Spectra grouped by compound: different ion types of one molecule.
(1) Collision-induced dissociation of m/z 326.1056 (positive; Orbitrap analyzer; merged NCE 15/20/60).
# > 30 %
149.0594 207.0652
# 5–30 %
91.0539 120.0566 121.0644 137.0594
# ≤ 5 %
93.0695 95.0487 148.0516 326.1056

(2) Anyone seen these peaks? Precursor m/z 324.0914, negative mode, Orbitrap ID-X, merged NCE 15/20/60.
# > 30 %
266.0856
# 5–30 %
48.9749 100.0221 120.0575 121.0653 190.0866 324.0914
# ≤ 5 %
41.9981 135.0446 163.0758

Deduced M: 325.0983 from 326.1056 as [M+H]+, 325.0987 from 324.0914 as [M-H]-.
{"formula": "C15H19NO5S", "fragments": "from the [M-H]- precursor, 266.0856 C13H16NO3S-, 190.0866 C11H12NO2-, 121.0653 C8H9O-, 120.0575 C8H8O-, 100.0221 C4H6NS-", "smiles": "Cc1cc(C(=O)N2CC[S+]([O-])CC2)cc(C)c1OCC(=O)O"}
